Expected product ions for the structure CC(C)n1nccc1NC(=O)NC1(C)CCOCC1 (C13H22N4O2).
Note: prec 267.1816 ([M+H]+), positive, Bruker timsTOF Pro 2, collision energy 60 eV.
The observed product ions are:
#ProductMz height Ion
84.056 100 C3H6N3+
110.035 80 C4H4N3O+
82.041 26 C3H4N3+
67.030 4 C3H3N2+
CCS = 167.9
